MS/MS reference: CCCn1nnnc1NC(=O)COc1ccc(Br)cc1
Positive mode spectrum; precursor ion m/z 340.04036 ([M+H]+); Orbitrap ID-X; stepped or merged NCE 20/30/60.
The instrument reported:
184.95975 = 100.0, 340.04036 = 69.7, 141.08950 = 69.0, 140.08173 = 60.6, 182.95548 = 45.0, 78.04632 = 44.3, 112.08674 = 41.9, 126.06601 = 33.6, 156.96482 = 32.0, 55.02897 = 31.8, 100.08672 = 24.4, 172.95995 = 19.3, 84.05544 = 16.8, 58.06495 = 15.3, 112.05046 = 15.0, 99.04256 = 13.7, 95.04907 = 12.0, 99.07889 = 11.4, 297.02354 = 10.6, 297.99372 = 10.6
